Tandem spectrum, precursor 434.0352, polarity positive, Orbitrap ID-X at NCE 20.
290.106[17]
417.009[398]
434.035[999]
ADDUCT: [M+H]+
NEUTRAL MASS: 433.0287
FORMULA: C18H16IN3O2
FRAGMENTS: 417.009 C18H14IN2O2+
NEUTRAL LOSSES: H3N (ammonia) to 417.009
RDBE: 12
SMILES: COc1cccc(Nc2c(C(N)=O)cnc3c(C)cc(I)cc23)c1
